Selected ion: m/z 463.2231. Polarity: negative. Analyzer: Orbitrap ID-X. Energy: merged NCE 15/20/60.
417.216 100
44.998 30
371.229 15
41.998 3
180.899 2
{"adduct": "[M+HCOO]-", "formula": "C18H34N4O5S", "precursor_ion": "C19H35N4O7S-", "fragments": "417.216 C18H33N4O5S-, 371.229 C17H31N4O5-", "smiles": "C12NC(=O)NC1CSC2CCCCC(=O)NCCOCCOCCOCCN", "name": "Biotin-PEG3-Amine"}
